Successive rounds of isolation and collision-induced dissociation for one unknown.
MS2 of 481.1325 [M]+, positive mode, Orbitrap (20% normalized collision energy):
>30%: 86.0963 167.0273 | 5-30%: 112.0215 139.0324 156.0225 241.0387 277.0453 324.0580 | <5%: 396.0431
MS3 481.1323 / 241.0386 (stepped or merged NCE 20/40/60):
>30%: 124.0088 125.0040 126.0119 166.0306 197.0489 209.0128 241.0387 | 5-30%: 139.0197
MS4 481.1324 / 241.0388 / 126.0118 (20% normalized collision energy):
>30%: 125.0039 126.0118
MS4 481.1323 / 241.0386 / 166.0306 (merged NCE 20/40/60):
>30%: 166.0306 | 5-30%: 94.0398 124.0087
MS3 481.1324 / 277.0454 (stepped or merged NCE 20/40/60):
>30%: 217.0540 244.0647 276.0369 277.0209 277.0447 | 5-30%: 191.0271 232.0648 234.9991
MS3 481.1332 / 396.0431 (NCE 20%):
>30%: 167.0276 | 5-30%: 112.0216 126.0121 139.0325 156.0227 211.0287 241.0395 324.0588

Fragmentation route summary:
C19H25N6O5S2+, minus C11H16N2O2S gives C8H9N4O3S+, minus C4H5NO3 gives C4H4N3S+
C19H25N6O5S2+, minus C11H16N2O2S gives C8H9N4O3S+, minus C2H3O3 gives C6H6N4S+
C19H25N6O5S2+, minus C5H11N gives C14H14N5O5S2+
What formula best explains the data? C19H25N6O5S2+
Likely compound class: Beta lactams
Identify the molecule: cefepime
Predicted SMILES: CON=C(C(=O)NC1C(=O)N2C(C(=O)O)=C(C[N+]3(C)CCCC3)CSC12)c1csc(N)n1
